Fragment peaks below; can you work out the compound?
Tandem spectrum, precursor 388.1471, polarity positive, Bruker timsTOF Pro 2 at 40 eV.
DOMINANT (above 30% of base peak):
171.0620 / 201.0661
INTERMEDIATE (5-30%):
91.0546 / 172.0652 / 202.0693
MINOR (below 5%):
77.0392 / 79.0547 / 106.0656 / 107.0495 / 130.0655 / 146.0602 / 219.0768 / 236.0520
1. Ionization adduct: [M+H]+
2. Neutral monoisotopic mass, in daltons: 387.1394
3. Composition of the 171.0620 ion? C9H9F2O+
4. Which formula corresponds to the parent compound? C20H19F2N3O3
5. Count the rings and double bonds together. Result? 12
6. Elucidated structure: c1(CNC(=O)c2cc(=O)n(-c3ccc(C)cc3)[nH]2)cccc(OCC(F)F)c1
